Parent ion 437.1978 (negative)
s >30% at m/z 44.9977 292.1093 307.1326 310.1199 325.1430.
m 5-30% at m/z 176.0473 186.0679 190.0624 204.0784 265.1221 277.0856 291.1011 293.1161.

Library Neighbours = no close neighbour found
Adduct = [M+HCOO]-
Formula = C22H29FO5
Fragments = 325.1430 C20H21O4-, 310.1199 C19H18O4-, 307.1326 C20H19O3-, 292.1093 C19H16O3-, 204.0784 C12H12O3-, 186.0679 C12H10O2-
Instrument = Orbitrap ID-X
Collision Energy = NCE 60%
